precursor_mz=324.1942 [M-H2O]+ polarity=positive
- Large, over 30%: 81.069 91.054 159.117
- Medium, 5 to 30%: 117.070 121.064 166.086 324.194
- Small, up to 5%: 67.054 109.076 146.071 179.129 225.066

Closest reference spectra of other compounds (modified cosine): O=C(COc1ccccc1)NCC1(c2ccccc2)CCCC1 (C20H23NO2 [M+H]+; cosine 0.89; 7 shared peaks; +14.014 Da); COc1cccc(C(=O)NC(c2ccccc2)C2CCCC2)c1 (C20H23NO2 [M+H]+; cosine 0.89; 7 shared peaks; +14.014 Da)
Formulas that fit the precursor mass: C19H26N4O2 (-0.8 ppm), C10H28FN8O2P (-1.1 ppm), C12H26N10S (-2.8 ppm), C18H30O6 (+3.1 ppm), C16H27FN4O3 (-4.1 ppm); 17 CHNOPSFCl formulas within 5 ppm
Chemical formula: C19H26N4O2
Instrument: Orbitrap ID-X
Energy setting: NCE 30
